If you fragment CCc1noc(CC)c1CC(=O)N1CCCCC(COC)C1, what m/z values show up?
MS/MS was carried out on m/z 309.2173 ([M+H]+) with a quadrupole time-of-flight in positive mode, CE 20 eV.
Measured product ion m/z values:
309.218 999 C17H29N2O3+
277.192 794 C16H25N2O2+
253.192 26 C14H25N2O2+
166.087 220 C9H12NO2+
144.139 71 C8H18NO+
138.092 177 C8H12NO+
112.113 275 C7H14N+
110.061 34 C6H8NO+
